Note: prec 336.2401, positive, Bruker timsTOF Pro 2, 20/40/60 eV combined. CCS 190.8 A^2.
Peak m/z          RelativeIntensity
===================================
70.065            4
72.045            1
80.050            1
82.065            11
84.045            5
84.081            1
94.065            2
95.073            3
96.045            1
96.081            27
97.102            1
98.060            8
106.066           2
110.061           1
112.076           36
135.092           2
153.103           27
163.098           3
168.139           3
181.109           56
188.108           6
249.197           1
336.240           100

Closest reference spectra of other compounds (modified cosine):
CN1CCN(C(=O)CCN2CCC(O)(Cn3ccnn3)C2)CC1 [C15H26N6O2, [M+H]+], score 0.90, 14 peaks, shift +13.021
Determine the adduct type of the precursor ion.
[M+H]+
Molecular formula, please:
C17H29N5O2
Candidate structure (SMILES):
C1(CNC(=O)CCN2CCC(O)(Cn3ccnn3)C2)CCCCC1
